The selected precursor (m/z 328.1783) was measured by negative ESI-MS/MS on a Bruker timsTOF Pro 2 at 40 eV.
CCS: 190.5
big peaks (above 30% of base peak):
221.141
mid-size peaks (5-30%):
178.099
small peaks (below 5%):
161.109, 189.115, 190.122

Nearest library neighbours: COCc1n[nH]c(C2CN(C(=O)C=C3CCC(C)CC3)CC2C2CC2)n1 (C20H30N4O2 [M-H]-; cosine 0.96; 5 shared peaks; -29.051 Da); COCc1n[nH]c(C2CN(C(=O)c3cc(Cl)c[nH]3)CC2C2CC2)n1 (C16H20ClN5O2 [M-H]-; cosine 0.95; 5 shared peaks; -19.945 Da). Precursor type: [M-H]-. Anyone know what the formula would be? C17H23N5O2. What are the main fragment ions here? 221.141 C11H17N4O-; 189.115 C10H13N4-; 178.099 C9H12N3O-. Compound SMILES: COCc1n[nH]c(C2CN(C(=O)c3cc[nH]c3C)CC2C2CC2)n1.
